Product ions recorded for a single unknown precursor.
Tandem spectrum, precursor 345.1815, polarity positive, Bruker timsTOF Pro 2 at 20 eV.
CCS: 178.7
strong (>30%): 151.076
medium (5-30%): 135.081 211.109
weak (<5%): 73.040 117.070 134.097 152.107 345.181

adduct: [M+H]+
neutral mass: 344.1736
precursor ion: C19H25N2O4+
fragments: 211.109 C10H15N2O3+; 151.076 C9H11O2+; 135.081 C9H11O+
formula: C19H24N2O4
smiles: COc1ccc(CNC(=O)NC(C)(CO)c2ccccc2)cc1OC
